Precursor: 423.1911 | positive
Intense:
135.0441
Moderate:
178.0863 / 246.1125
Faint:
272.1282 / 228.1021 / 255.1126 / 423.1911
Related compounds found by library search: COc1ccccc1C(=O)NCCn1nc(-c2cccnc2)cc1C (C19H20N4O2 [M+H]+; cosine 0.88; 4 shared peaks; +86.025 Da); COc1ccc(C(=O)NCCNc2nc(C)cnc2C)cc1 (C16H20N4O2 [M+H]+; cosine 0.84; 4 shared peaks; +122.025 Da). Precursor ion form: [M+H]+. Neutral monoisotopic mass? 422.1842. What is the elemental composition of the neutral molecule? C24H26N2O5. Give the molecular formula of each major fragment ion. 272.1282 C16H18NO3+, 246.1125 C14H16NO3+, 228.1021 C14H14NO2+, 178.0863 C10H12NO2+, 135.0441 C8H7O2+. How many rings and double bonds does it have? 13. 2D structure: COc1ccc(C(=O)N2CCn3cccc3C2c2cc(OC)c(OC)c(OC)c2)cc1. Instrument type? Orbitrap ID-X. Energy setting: NCE 30.
